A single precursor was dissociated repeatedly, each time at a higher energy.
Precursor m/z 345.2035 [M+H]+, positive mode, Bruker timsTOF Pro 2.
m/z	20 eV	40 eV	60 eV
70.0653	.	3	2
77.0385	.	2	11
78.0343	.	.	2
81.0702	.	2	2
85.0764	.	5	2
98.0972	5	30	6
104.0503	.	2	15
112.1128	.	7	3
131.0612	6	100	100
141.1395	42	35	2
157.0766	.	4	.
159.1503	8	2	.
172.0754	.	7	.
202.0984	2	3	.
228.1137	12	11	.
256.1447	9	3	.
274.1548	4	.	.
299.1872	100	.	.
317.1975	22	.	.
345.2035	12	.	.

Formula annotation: C17H24N6O2. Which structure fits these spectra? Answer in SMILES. CC(C)(O)CN1CCN(C(=O)Cc2ccc(-n3cnnn3)cc2)CC1. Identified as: 1-[4-(2-hydroxy-2-methylpropyl)piperazin-1-yl]-2-[4-(1H-1,2,3,4-tetrazol-1-yl)phenyl]ethan-1-one.
